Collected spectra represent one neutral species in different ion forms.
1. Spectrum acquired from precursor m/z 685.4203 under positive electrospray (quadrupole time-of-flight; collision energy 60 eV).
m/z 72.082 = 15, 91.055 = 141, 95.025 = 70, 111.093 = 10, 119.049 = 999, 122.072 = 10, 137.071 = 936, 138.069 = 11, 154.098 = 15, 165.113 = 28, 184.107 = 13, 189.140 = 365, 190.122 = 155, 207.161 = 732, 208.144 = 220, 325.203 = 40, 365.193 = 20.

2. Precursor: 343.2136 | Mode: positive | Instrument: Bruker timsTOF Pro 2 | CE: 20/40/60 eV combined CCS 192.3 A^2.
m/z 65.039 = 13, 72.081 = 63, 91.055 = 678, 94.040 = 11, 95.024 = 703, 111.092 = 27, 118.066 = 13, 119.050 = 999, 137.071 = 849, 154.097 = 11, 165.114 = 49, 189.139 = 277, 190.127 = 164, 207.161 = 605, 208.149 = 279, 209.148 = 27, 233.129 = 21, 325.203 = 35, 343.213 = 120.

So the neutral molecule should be 342.2065 from 685.4203 as [2M+H]+; 342.2063 from 343.2136 as [M+H]+.
FORMULA: C19H26N4O2
FRAGMENTS: from the [M+H]+ precursor, 207.161 C11H19N4+, 137.071 C7H9N2O+, 119.050 C8H7O+, 95.024 C4H3N2O+, 91.055 C7H7+
SMILES: CCCn1cc(C(=O)NC(C)C(C)NC(=O)c2ccccc2C)cn1
